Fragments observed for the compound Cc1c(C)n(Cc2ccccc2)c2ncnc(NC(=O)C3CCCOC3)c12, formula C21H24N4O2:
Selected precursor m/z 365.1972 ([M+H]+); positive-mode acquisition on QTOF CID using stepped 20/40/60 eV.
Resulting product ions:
91.0546 Th / 17 C7H7+
147.0670 Th / 4
161.0828 Th / 9 C8H9N4+
162.0904 Th / 14
221.0957 Th / 2
236.1189 Th / 10 C15H14N3+
253.1454 Th / 48 C15H17N4+
254.1442 Th / 5
265.1454 Th / 10 C16H17N4+
279.1246 Th / 9 C16H15N4O+
365.1984 Th / 100 C21H25N4O2+
CCS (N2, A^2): 188.4
